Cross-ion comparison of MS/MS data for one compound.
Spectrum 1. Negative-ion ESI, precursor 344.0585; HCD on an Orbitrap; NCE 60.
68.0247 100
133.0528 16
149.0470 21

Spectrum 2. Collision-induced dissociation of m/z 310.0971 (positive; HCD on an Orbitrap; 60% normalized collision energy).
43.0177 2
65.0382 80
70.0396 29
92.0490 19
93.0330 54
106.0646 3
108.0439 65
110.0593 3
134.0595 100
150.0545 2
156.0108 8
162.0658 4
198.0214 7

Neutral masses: 309.0891 from 344.0585 as [M+Cl]-, 309.0898 from 310.0971 as [M+H]+.
1. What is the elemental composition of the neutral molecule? C12H15N5O3S
2. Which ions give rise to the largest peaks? from the [M+Cl]- precursor, 68.0247 C2H2N3-
3. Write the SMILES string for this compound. c1(S(=O)(=O)NCCn2cncn2)ccc(NC(C)=O)cc1
